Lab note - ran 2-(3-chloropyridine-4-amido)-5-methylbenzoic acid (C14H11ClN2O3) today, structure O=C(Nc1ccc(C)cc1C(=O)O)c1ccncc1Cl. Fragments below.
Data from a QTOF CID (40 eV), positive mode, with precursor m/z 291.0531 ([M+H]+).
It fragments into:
77.039 | 0.04 "C6H5+",
78.035 | 0.03 "C5H4N+",
104.050 | 0.24 "C7H6N+",
111.996 | 0.06 "C5H3ClN+",
113.003 | 0.05 "C8HO+",
114.011 | 0.09 "C5H5ClN+",
139.990 | 0.21 "C6H3ClNO+",
160.040 | 1.00 "C9H6NO2+",
181.076 | 0.04 "C12H9N2+",
182.084 | 0.06 "C12H10N2+",
209.071 | 0.03 "C13H9N2O+",
210.079 | 0.11 "C13H10N2O+",
237.067 | 0.03 "C14H9N2O2+",
245.048 | 0.15 "C13H10ClN2O+",
273.043 | 0.50 "C14H10ClN2O2+"
Ion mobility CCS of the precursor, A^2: 171.0
